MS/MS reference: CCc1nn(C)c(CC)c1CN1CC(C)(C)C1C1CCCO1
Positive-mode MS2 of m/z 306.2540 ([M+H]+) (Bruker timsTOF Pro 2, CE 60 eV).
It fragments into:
TALL (> 30 %): 121.0770 123.0926 135.0925 136.1003 151.1240. MEDIUM (5–30 %): 109.0768. SHORT (≤ 5 %): 70.0663 80.0505 81.0580 82.0664 94.0665 95.0612 107.0610 108.0817.
